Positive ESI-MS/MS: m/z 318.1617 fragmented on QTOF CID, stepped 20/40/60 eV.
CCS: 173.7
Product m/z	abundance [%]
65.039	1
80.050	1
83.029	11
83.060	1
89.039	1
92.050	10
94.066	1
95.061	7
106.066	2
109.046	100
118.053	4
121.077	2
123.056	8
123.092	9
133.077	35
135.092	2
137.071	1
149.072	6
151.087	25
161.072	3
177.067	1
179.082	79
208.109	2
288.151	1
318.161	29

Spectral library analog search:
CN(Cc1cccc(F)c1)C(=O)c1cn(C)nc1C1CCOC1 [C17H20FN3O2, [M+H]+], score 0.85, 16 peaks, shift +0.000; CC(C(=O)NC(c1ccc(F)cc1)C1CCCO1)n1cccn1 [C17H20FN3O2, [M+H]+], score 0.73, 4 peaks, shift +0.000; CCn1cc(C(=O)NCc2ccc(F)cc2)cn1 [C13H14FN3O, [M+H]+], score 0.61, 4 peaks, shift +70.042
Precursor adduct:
[M+H]+
From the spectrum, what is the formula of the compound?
C17H20FN3O2
Best-matching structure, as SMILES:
CN(Cc1ccc(F)cc1)C(=O)c1cn(C)nc1C1CCOC1
